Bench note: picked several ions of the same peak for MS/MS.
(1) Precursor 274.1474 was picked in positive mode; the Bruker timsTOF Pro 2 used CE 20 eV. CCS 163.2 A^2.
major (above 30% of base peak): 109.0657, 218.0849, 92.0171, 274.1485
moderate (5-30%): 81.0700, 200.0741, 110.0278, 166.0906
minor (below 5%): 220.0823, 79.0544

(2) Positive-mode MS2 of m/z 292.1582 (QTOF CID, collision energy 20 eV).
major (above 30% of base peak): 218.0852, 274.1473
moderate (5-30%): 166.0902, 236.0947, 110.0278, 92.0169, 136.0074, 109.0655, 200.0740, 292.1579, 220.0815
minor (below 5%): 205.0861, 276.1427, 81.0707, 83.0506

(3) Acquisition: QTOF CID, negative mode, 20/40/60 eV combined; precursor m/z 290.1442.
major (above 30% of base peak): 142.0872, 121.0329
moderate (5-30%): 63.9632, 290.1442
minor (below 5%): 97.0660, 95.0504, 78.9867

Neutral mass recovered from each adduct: 291.1507 from 274.1474 as [M+H-H2O]+; 291.1509 from 292.1582 as [M+H]+; 291.1515 from 290.1442 as [M-H]-.
Formula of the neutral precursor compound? C13H25NO4S. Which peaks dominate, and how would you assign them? from the [M+H-H2O]+ precursor, 218.0849 C9H16NO3S+; 200.0741 C9H14NO2S+; 109.0657 C7H9O+; 92.0171 C2H6NOS+; 81.0700 C6H9+. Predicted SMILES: CC(C)(C)S(=O)(=O)CCNC(=O)C1(O)CCCCC1.
